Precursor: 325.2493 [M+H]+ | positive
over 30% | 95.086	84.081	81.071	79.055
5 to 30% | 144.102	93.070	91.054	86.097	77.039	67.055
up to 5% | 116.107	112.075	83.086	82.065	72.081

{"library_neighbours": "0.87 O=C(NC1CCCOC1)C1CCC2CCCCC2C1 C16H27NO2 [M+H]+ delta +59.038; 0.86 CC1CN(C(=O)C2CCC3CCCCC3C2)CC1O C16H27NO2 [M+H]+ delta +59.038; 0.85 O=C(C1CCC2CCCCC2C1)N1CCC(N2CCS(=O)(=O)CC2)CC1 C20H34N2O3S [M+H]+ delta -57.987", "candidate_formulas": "C15H33FN2O4 (-1.3 ppm), C18H32N2O3 (+2.3 ppm), C16H34F2N2S (+2.9 ppm), C18H35ClF2 (+7.7 ppm), C13H30F2N6O (-8.9 ppm); 12 CHNOPSFCl formulas within 10 ppm", "formula": "C18H32N2O3", "fragments": "95.086 C7H11+, 93.070 C7H9+, 84.081 C5H10N+, 81.071 C6H9+, 79.055 C6H7+", "name": "(2S)-N-[(2-cyclohexylcyclopropyl)methyl]-2-(2-methoxyacetamido)-3-methylbutanamide", "smiles": "C1CCCC(C2CC2CNC(=O)C(NC(=O)COC)C(C)C)C1", "instrument": "Bruker timsTOF Pro 2", "collision_energy": "60 eV", "ccs": "186.4"}
